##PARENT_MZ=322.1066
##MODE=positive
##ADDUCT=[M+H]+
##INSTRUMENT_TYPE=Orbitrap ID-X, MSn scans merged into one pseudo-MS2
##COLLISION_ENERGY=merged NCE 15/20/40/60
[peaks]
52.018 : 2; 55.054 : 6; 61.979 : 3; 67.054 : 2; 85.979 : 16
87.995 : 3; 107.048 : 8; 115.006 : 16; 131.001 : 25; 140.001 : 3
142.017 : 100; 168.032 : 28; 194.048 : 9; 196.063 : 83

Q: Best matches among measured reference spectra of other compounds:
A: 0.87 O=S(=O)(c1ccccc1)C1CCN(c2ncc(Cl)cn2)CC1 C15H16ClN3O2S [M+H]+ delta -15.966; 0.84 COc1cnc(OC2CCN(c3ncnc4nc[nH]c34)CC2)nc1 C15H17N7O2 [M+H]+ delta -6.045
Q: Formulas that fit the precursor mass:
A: C14H16ClN5O2 (+0.2 ppm), C13H16N5O3P (+0.8 ppm), C11H20Cl2F3N3 (+2.1 ppm), C12H12FN7O3 (+2.4 ppm), C11H17ClFN5O3 (-3.3 ppm); 32 CHNOPSFCl formulas within 5 ppm
Q: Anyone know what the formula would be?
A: C14H16ClN5O2
Q: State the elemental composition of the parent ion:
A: C14H17ClN5O2+
Q: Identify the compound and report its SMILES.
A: COc1cnc(OC2CCN(c3ncc(Cl)cn3)CC2)nc1
